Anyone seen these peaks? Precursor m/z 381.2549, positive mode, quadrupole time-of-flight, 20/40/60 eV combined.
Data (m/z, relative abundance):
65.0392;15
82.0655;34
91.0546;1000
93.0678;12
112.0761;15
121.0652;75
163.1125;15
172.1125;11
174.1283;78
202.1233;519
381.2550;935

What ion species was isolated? [M+H]+. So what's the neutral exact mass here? 380.2464. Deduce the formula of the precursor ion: C24H33N2O2+. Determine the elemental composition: C24H32N2O2. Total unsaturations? 10. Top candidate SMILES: C1CC(C(=O)NCCc2ccc(OC(C)C)cc2)CCN1Cc1ccccc1.
